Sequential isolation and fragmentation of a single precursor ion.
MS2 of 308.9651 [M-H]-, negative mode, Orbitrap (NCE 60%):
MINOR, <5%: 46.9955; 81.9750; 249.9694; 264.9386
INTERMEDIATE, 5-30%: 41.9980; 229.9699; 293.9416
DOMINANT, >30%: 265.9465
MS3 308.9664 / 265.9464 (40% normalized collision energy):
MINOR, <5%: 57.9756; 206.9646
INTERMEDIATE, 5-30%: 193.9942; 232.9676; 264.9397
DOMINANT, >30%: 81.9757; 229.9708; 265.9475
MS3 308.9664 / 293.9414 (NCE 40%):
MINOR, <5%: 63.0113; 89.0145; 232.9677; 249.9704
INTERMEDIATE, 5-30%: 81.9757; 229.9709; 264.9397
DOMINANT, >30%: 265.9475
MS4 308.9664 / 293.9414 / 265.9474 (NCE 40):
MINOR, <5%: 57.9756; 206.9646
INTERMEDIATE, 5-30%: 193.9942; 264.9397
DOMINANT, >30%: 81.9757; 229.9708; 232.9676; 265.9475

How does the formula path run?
C13H7Cl2N2OS-, minus C2H3O gives C11H4Cl2N2S-
C13H7Cl2N2OS-, minus CH3 gives C12H4Cl2N2OS-, minus CO gives C11H4Cl2N2S-
1. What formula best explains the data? C13H8Cl2N2OS
2. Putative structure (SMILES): c1(Cl)ccc(-c2cc(SC)c(C#N)c(=O)[nH]2)c(Cl)c1
